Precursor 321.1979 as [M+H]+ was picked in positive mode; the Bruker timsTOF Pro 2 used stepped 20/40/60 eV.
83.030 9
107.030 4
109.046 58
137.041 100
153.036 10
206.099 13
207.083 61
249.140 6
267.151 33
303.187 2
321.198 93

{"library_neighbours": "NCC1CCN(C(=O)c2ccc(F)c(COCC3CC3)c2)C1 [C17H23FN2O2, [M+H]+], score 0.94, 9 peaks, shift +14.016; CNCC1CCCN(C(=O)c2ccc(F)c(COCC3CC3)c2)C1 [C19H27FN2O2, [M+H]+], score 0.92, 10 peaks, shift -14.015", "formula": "C18H25FN2O2", "fragments": "267.151 C14H20FN2O2+; 207.083 C12H12FO2+; 206.099 C12H13FNO+; 137.041 C8H6FO+; 109.046 C7H6F+", "smiles": "CNCC1CCN(C(=O)c2ccc(F)c(COCC3CC3)c2)C1"}
